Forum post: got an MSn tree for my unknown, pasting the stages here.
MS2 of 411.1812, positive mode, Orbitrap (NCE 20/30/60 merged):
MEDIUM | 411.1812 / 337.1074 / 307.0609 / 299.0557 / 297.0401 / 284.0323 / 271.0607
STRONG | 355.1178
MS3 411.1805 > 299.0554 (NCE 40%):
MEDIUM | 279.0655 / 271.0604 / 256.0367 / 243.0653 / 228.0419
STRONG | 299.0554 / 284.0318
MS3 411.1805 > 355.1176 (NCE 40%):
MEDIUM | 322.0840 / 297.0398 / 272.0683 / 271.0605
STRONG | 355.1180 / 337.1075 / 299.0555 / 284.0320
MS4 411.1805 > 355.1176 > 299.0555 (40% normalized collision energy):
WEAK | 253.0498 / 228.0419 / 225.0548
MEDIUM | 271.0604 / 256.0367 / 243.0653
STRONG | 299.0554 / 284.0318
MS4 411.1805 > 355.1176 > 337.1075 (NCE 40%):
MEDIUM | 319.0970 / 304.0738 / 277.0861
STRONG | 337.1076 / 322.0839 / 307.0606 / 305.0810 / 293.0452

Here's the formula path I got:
C24H27O6+ -(C8H16)-> C16H11O6+
C24H27O6+ -(C4H8)-> C20H19O6+ -(C4H8)-> C16H11O6+
C24H27O6+ -(C4H8)-> C20H19O6+ -(H2O)-> C20H17O5+
{"adduct": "[M+H]+", "formula": "C24H26O6", "name": "Cratoxyarborenone E", "smiles": "COc1c(O)cc2c(=O)c3c(O)cc(O)c(CC=C(C)C)c3oc2c1CC=C(C)C", "main_genus": "Cratoxylum"}
